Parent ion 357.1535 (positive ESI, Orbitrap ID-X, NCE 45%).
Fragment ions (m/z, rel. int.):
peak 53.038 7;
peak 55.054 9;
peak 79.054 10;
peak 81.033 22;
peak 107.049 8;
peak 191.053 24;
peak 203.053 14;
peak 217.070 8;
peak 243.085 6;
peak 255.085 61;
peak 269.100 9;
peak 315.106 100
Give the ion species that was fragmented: [M+H]+
Which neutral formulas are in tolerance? C16H19F3N4O2 (+0.6 ppm), C13H23ClF6N2 (+2.3 ppm), C13H29ClN4OS2 (-2.5 ppm), C12H26FN4O3PS (+4.2 ppm); 39 CHNOPSFCl formulas within 5 ppm
What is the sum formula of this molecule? C16H19F3N4O2
Which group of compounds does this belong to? Organic nitrogen compounds > Organonitrogen compounds > Amines
Q: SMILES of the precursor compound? CC1CCN1c1nc(N2CC3C(CC(=O)O)C3C2)cc(C(F)(F)F)n1
Compound: Ketohexokinase inhibitor 1
